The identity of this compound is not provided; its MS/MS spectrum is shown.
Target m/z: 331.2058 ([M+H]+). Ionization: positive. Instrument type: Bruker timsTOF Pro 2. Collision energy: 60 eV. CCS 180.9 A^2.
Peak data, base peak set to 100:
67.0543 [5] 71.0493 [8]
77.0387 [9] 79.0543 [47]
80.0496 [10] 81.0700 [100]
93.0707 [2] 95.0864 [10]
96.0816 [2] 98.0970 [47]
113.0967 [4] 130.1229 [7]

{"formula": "C16H30N2O3S", "smiles": "CCS(=O)C1CCCCC1NC(=O)NCCC1CCCCO1"}
